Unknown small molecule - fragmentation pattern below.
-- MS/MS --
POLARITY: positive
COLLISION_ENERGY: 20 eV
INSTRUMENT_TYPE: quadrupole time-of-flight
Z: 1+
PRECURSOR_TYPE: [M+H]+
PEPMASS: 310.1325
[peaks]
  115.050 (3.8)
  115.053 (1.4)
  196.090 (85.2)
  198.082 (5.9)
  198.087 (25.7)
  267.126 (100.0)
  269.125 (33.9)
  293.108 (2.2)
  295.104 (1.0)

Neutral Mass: 309.1244
Precursor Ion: C15H21ClN3O2+
Fragments: 267.126 C14H20ClN2O+, 196.090 C11H15ClN+, 115.050 C4H7N2O2+
Neutral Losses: CHNO (isocyanic acid) to 267.126
Formula: C15H20ClN3O2
Rdbe: 7
Groups: amide, urea, benzene ring, pyrrolidine, aryl chloride
Name: 1-(2-{2-[(2-chlorophenyl)methyl]pyrrolidin-1-yl}-2-oxoethyl)-1-methylurea
Smiles: CN(CC(=O)N1CCCC1Cc1ccccc1Cl)C(N)=O
